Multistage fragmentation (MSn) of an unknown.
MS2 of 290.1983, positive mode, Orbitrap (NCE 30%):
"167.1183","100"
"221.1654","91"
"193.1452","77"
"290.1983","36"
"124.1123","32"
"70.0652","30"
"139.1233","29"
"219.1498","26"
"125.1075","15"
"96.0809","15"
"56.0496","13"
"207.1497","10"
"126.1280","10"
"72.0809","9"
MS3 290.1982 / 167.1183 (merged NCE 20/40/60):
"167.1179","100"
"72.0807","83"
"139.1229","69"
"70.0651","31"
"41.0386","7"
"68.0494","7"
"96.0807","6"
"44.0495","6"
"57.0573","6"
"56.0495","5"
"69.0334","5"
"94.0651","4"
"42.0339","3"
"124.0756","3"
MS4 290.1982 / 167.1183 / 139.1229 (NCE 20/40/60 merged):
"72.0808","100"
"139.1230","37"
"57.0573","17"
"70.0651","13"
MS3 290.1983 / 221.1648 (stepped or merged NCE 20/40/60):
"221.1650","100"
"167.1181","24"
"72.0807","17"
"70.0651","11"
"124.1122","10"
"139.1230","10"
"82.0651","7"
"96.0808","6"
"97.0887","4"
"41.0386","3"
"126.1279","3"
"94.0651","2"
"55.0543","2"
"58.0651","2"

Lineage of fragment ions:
C15H24N5O+, minus C6H9N3 gives C9H15N2O+, minus CO gives C8H15N2+
C15H24N5O+, minus C2H3N3 gives C13H21N2O+
Question: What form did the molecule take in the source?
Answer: [M+H]+
Question: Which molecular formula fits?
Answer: C15H23N5O
Question: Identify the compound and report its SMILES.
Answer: C1CC1N1CCC(N2CCCC(Cn3ccnn3)C2)C1=O
